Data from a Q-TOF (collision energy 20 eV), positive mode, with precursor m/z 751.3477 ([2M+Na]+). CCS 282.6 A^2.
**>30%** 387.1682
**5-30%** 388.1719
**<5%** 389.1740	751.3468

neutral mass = 364.1787
formula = C22H24N2O3
fragments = 387.1682 C22H24N2NaO3+
